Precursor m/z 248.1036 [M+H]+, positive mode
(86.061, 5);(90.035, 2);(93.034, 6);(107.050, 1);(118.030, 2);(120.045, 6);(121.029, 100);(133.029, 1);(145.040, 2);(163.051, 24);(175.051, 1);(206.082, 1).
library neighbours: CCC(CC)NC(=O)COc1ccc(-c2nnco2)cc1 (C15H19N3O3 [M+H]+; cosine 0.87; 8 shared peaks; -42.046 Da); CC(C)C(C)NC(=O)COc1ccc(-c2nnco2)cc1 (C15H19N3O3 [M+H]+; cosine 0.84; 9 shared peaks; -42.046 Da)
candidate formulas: C12H13N3O3 (+2.6 ppm), C7H14ClN7O (+6.0 ppm), C6H15F2N3O5 (-6.7 ppm), C7H13F4N3O2 (+7.8 ppm), C12H13F4N (-8.5 ppm); 14 CHNOPSFCl formulas within 10 ppm
formula: C12H13N3O3
smiles: CCNC(=O)COc1ccc(-c2nnco2)cc1
instrument: Bruker timsTOF Pro 2
collision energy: 40 eV
ccs: 158.5
